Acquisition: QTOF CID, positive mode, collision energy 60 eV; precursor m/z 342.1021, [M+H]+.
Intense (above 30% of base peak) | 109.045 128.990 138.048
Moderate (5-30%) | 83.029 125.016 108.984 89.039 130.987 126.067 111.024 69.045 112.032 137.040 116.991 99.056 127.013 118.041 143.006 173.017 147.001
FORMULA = C15H17ClFN3O3
SMILES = CCc1noc(CN(C)C(=O)C(C)Oc2ccc(F)cc2Cl)n1
